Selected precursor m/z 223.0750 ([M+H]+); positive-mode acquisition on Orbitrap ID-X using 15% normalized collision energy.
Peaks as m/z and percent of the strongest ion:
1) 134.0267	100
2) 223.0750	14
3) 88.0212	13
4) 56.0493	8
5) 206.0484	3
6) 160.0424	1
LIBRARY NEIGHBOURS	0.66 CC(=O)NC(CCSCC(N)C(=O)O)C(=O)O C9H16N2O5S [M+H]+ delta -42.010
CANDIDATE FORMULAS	C5H8F2N6O2 (+0.2 ppm), C7H14N2O4S (+1.3 ppm), C6H12FN4O2P (-2.1 ppm), C10H10F4O (+4.3 ppm); 9 CHNOPSFCl formulas within 5 ppm
FORMULA	C7H14N2O4S
FRAGMENTS	206.0484 C7H12NO4S+, 134.0267 C4H8NO2S+, 88.0212 C3H6NS+, 56.0493 C3H6N+
NEUTRAL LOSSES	H3N (ammonia) to 206.0484
CLASS	Amino acids, peptides, and analogues
NP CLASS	Amino acids and Peptides; Small peptides
GROUPS	carboxylic acid; primary amine; thioether
SMILES	C(CC(N)C(=O)O)SCC(N)C(=O)O
NAME	L-cystathionine
REPORTED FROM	Caenorhabditis elegans, Spinacia oleracea, Homo sapiens
